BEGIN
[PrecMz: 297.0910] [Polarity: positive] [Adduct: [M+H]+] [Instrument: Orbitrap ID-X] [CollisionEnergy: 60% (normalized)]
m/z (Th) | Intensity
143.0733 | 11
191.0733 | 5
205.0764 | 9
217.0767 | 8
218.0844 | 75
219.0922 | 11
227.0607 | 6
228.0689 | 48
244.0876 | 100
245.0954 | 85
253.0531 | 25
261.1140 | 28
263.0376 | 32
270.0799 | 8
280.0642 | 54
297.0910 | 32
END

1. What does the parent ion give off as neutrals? H3N (ammonia) to 280.0642, ClH (hydrogen chloride) to 261.1140
2. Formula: C16H13ClN4
3. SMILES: Nc1ccc(-c2cnc(N)c(-c3ccc(Cl)cc3)c2)cn1
